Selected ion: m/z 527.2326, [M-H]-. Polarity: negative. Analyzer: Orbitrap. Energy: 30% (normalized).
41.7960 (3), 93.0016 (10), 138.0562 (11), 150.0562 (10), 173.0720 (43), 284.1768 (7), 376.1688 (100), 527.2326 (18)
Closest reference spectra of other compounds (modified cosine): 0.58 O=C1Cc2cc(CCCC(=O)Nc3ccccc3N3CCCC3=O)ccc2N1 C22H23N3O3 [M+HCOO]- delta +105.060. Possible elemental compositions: C18H36N6O12 (+1.4 ppm), C27H36N4O5S (-1.4 ppm), C19H38ClFN8O4S (-2.0 ppm), C20H36ClF3N8OS (+4.8 ppm); 171 CHNOPSFCl formulas within 5 ppm. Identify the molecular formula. C27H36N4O5S. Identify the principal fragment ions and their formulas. 376.1688 C19H26N3O3S-; 284.1768 C17H22N3O-; 173.0720 C10H9N2O-; 150.0562 C8H8NO2-; 138.0562 C7H8NO2-; 93.0016 C2H5O2S-. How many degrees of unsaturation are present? 12. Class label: Indoles and derivatives / Indolecarboxylic acids and derivatives. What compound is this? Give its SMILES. CCS(=O)(=O)N1CCC(C(C)n2c(C)c(C(=O)NCc3c(OC)cc(C)[nH]c3=O)c3ccccc32)CC1.
